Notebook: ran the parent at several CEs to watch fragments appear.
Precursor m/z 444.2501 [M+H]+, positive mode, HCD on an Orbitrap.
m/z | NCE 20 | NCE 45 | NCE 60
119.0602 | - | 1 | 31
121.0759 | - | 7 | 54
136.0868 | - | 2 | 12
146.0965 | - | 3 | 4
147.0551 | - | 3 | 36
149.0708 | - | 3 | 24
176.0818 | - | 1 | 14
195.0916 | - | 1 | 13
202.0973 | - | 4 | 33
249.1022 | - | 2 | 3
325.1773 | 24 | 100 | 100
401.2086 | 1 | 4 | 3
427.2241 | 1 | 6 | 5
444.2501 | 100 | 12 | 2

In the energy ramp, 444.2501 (C25H30N7O+) starts as the base peak and 325.1773 (C17H21N6O+) ends as it.
FORMULA	C25H29N7O
SMILES	O=C(c1ccnc(N2CCNC(c3ccccc3)C2)c1)N1CCCN(c2ncccn2)CC1
NAME	1-[2-(3-PHENYLPIPERAZIN-1-YL)PYRIDINE-4-CARBONYL]-4-(PYRIMIDIN-2-YL)-1,4-DIAZEPANE
